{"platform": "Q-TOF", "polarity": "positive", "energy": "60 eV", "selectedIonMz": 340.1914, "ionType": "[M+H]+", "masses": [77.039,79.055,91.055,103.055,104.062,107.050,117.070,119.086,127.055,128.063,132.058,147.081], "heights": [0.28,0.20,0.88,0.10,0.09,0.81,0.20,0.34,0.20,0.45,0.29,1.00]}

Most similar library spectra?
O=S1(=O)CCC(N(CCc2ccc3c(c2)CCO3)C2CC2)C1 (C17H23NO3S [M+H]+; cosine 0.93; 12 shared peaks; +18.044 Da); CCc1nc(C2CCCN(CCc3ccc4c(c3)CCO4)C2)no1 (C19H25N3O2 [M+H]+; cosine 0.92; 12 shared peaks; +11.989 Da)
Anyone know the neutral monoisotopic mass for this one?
339.1834
Formula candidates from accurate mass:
C16H28F3NOS (-0.7 ppm), C13H27ClFN5O2 (+1.2 ppm), C21H25NO3 (+2.0 ppm), C11H26FN7O2S (-3.4 ppm), C14H30FN3OS2 (+7.9 ppm); 32 CHNOPSFCl formulas within 10 ppm
Best-fit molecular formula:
C21H25NO3
Translate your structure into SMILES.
CCCOc1cccc(CC(=O)NCCc2ccc3c(c2)CCO3)c1
